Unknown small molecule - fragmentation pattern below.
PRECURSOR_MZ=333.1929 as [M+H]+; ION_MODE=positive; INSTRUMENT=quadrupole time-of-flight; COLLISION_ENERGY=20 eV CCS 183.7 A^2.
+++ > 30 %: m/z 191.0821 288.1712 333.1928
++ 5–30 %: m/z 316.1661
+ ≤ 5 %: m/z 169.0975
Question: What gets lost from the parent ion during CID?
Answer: H3N (ammonia) to 316.1661, CH3NO (formamide (or NH3 + CO)) to 288.1712
Question: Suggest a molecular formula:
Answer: C17H24N4O3
Question: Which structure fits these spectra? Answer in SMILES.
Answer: Cc1nc(C(=O)N(C)C)ccc1C(=O)N1CCC(C)CC1C(N)=O
